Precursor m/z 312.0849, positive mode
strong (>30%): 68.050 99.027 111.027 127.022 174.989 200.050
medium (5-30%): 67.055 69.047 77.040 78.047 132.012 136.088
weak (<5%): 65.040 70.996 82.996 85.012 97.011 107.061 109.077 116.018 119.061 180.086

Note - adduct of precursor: [M+H]+. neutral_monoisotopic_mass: 311.0762. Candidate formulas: C12H17Cl2F2N3 (+2.8 ppm), C13H17N3O2S2 (+4.5 ppm), C18H11F2NO2 (+5.9 ppm), C21H10FNO (+9.6 ppm), C8H17F3NO6P (+9.9 ppm); 61 CHNOPSFCl formulas within 10 ppm. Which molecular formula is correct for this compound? C13H17N3O2S2. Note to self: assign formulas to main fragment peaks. 200.050 C7H10N3O2S+; 174.989 C6H7O2S2+; 111.027 C6H7S+. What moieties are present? sulfonamide; pyrrolidine; thiophene; pyrazole. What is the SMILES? Cc1cc(C)c(S(=O)(=O)N2CCC(n3cccn3)C2)s1. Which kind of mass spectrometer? Bruker timsTOF Pro 2. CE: 40 eV. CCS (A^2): 165.7.
